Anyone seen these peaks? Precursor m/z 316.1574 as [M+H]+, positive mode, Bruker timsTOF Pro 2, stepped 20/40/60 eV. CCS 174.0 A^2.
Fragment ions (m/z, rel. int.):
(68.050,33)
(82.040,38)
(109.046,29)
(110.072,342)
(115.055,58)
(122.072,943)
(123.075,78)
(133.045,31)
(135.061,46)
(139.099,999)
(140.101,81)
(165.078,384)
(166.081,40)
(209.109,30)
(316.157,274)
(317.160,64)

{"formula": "C16H18FN5O", "groups": "urea, benzene ring, aryl fluoride", "smiles": "C1(NC(=O)NCc2nnc3n2CCC3)(c2ccccc2F)CC1"}
